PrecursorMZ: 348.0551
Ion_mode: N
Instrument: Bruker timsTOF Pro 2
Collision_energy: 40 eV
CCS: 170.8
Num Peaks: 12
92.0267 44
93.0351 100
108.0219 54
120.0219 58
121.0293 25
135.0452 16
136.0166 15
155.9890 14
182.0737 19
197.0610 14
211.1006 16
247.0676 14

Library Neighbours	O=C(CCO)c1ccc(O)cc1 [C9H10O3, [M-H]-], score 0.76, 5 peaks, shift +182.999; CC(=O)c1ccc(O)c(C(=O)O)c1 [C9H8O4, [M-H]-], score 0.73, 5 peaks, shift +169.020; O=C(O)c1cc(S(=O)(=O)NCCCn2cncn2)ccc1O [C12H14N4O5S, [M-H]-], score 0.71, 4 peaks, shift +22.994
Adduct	[M-H]-
Neutral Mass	349.0620
Formula	C16H15NO6S
Rdbe	10
Groups	carboxylic acid; sulfonamide; benzene ring
Smiles	c12ccc(S(=O)(=O)NCCc3ccc(C(=O)O)cc3)cc1OCO2
